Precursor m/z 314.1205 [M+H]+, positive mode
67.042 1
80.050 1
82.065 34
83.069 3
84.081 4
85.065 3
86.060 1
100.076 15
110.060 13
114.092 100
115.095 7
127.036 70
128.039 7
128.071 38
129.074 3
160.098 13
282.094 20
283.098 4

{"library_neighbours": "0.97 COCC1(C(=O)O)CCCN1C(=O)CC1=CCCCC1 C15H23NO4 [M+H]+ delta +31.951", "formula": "C15H17F2NO4", "fragments": "282.094 C14H14F2NO3+, 128.071 C6H10NO2+, 127.036 C7H5F2+, 114.092 C6H12NO+, 82.065 C5H8N+", "groups": "carboxylic acid; amide; methoxy; benzene ring; pyrrolidine; aryl fluoride", "smiles": "COCC1(C(=O)O)CCCN1C(=O)Cc1c(F)cccc1F", "instrument": "Bruker timsTOF Pro 2", "collision_energy": "40 eV", "ccs": "162.7"}
